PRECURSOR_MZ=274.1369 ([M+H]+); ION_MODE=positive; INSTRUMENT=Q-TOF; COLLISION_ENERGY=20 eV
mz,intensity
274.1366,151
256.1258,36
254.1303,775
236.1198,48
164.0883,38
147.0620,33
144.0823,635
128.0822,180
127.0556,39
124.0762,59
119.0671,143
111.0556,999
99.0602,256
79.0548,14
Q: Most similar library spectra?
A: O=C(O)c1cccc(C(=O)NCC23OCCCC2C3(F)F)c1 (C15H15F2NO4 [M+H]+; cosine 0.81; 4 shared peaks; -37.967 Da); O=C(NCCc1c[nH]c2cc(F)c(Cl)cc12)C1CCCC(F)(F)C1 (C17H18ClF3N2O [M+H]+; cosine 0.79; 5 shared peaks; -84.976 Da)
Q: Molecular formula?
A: C12H17F2N3O2
Q: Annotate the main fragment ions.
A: 254.1303 C12H17FN3O2+; 144.0823 C7H11FNO+; 111.0556 C5H7N2O+
Q: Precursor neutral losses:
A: FH (hydrogen fluoride) to 254.1303
Q: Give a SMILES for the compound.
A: Cc1noc(CCNC(=O)C2CCC(F)(F)CC2)n1
Q: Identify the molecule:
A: 4,4-difluoro-N-[2-(3-methyl-1,2,4-oxadiazol-5-yl)ethyl]cyclohexane-1-carboxamide
